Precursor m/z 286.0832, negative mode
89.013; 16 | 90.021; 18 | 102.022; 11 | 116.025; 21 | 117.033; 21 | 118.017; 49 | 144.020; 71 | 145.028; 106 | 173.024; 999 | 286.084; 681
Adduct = [M-H]-
Neutral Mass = 287.0906
Formula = C14H13N3O4
Smiles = O=c1[nH]c2cc(-c3noc(C4CCOCC4)n3)ccc2o1
Name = 5-[5-(oxan-4-yl)-1,2,4-oxadiazol-3-yl]-2,3-dihydro-1,3-benzoxazol-2-one
Instrument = Bruker timsTOF Pro 2
Collision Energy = 20/40/60 eV combined
Ccs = 183.6
